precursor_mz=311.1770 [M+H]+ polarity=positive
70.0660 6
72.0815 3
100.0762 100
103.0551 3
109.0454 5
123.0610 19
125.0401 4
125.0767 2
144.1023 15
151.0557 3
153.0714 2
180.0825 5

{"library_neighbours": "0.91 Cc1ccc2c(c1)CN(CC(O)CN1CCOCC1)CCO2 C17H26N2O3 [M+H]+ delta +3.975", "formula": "C16H23FN2O3", "precursor_ion": "C16H24FN2O3+", "smiles": "OC(CN1CCOCC1)CN1CCOc2cccc(F)c2C1", "instrument": "Bruker timsTOF Pro 2", "collision_energy": "60 eV", "ccs": "164.6"}
